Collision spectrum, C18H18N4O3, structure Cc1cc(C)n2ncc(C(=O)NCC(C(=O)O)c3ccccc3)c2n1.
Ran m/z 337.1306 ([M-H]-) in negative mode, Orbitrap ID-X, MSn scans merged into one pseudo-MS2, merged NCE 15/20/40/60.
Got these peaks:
INTENSE (> 30 %) | 41.998, 189.078, 146.072, 65.014
